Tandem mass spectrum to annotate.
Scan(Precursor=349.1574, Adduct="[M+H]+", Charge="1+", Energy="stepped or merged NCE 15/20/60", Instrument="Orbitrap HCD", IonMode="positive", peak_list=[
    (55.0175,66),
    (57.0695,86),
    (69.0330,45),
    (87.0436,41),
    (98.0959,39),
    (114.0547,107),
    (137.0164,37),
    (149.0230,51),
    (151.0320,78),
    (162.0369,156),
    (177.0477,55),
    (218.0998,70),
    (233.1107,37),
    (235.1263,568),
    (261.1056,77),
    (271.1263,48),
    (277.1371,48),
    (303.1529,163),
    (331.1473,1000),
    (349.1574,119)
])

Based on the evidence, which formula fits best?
C18H24N2O3S
Which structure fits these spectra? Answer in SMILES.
C(#N)c1c(NC(=O)CCCC(=O)O)sc2c1CCC(C(C)(C)C)C2
